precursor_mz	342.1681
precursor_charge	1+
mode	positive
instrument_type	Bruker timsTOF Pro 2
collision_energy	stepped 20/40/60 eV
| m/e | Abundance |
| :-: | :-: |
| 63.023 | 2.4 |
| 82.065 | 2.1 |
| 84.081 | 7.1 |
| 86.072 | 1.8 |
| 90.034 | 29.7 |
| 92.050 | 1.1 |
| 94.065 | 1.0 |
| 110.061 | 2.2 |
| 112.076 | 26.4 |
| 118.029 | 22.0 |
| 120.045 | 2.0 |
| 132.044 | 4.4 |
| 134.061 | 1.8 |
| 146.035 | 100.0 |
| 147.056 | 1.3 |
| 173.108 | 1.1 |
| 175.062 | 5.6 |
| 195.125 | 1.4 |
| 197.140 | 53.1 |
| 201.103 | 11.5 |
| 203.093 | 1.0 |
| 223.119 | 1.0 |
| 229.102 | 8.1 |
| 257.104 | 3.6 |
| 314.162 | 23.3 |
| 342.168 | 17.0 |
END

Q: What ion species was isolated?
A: [M+H]+
Q: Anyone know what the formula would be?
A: C16H19N7O2
Q: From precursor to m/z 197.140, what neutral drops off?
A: C7H3N3O
Q: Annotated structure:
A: CN(C)c1noc(C2CCN(C(=O)c3cccc4nn[nH]c34)CC2)n1
